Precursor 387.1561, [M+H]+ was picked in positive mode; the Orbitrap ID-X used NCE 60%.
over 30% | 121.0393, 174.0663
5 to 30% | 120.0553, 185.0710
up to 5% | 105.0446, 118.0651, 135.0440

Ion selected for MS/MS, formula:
C21H19N6O2+
m/z 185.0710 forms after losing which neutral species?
C10H10N4O
What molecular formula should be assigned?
C21H18N6O2
Which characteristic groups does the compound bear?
amide; benzene ring; pyridine; pyrazole
Structure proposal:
Cc1c(C(=O)N2CC(c3nc(-c4ccncc4)no3)C2)cnn1-c1ccccc1
